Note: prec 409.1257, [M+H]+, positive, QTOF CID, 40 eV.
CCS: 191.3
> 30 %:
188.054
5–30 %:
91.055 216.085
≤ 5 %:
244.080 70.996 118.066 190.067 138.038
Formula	C19H24N2O4S2
Smiles	CC(C(=O)NCC1CCCO1)S(=O)(=O)Cc1csc(Cc2ccccc2)n1
